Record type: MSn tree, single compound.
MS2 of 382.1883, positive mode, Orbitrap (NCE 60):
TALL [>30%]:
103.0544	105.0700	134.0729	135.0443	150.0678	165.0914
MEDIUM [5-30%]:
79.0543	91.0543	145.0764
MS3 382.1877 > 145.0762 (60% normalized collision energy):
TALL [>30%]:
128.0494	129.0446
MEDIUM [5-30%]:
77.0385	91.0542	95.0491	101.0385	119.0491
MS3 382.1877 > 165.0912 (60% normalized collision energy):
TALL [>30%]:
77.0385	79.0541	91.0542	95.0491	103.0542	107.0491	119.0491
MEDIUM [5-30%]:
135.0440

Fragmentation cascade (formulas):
C20H24N5O3+ -(C10H11N5O)-> C10H13O2+
{"adduct": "[M+H]+", "formula": "C20H23N5O3", "smiles": "COc1ccc(CCNC(=O)C(Cc2ccccc2)n2cnnn2)cc1OC"}
